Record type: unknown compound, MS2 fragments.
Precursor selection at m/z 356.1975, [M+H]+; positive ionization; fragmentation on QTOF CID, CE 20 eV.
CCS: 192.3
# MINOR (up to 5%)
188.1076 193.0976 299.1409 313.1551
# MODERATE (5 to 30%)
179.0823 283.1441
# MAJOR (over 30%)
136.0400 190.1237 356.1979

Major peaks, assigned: 190.1237 C12H16NO+; 179.0823 C9H11N2O2+; 136.0400 C7H6NO2+. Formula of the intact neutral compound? C20H25N3O3. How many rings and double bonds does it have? 10. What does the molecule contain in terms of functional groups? amide; tertiary amine; benzene ring; pyridine; morpholine. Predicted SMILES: CN(CC1OCCN(C)C1c1ccccc1)C(=O)c1ccc(=O)n(C)c1.
